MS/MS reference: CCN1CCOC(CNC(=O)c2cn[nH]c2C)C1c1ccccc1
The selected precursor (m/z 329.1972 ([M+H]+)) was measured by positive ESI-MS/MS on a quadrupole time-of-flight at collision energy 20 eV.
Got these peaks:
[72.0824,7]
[109.0408,21]
[138.0671,3]
[176.1080,2]
[192.1394,48]
[204.1394,92]
[221.1657,12]
[284.1406,4]
[329.1978,100]
Ion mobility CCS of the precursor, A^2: 182.2
